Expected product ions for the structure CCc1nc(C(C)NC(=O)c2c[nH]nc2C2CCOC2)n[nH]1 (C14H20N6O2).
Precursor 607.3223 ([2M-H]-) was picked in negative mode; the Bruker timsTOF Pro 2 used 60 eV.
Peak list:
107.0642:8 122.0716:43 137.0714:16 139.0986:18 150.0667:12 162.0657:5 162.0706:14 180.0778:100
Collision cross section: 243.4
